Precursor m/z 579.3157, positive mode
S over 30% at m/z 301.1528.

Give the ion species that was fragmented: [2M+Na]+
Assigned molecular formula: C15H22N2O3
For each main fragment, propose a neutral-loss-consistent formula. 301.1528 C15H22N2NaO3+
Instrument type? Bruker timsTOF Pro 2
Energy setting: 40 eV
CCS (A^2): 237.0
